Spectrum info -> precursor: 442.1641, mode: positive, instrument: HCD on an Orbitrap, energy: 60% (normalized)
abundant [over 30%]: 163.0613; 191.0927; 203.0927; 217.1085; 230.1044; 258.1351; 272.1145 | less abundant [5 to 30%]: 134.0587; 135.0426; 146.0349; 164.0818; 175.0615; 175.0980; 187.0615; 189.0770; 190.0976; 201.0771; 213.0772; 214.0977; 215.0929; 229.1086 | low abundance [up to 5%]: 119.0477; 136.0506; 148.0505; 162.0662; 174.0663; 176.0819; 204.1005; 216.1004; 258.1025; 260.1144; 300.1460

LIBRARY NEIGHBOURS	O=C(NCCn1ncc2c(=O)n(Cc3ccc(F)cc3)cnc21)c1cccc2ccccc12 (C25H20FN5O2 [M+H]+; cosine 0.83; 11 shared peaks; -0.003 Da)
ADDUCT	[M+H]+
FORMULA	C22H24ClN5O3
FRAGMENTS	272.1145 C13H14N5O2+; 203.0927 C10H11N4O+; 191.0927 C9H11N4O+
GROUPS	amide; benzene ring; pyridine; piperazine; aryl chloride
SMILES	CCn1c(=O)c(N2CCN(C(=O)COc3ccc(Cl)cc3C)CC2)nc2ccncc21
NAME	2-{4-[2-(4-CHLORO-2-METHYLPHENOXY)ACETYL]PIPERAZIN-1-YL}-4-ETHYL-3H,4H-PYRIDO[3,4-B]PYRAZIN-3-ONE
